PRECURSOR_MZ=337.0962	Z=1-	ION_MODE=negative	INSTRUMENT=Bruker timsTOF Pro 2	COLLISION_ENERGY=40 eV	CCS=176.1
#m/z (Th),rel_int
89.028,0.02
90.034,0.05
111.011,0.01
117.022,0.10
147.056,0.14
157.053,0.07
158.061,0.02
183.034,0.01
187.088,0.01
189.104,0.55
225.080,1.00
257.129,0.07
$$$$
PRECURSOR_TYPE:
[M-H]-
What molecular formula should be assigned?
C16H19ClN2O4
Compound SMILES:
CC(C)N(C)C(=O)c1ccc(Cl)c(NC(=O)C2CC2C(=O)O)c1
So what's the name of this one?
rac-(1R,2R)-2-({2-chloro-5-[methyl(propan-2-yl)carbamoyl]phenyl}carbamoyl)cyclopropane-1-carboxylic acid
